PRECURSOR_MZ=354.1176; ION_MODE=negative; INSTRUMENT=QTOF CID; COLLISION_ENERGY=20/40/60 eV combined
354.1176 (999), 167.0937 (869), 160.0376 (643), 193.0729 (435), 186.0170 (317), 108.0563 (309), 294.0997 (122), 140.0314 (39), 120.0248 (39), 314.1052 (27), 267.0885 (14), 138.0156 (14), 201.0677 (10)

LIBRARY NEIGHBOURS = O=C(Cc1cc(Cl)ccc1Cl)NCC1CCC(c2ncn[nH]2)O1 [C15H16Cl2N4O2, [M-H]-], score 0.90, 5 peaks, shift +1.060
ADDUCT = [M-H]-
NEUTRAL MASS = 355.1256
FORMULA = C15H16F3N5O2
FRAGMENTS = 294.0997 C15H12N5O2-; 193.0729 C8H9N4O2-; 186.0170 C8H3F3NO-; 167.0937 C7H11N4O-; 160.0376 C7H5F3N-; 140.0314 C7H4F2N-; 120.0248 C7H3FN-; 108.0563 C5H6N3-
SMILES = FC(F)(F)c1ccncc1CC(=O)NCC1CCC(c2ncn[nH]2)O1
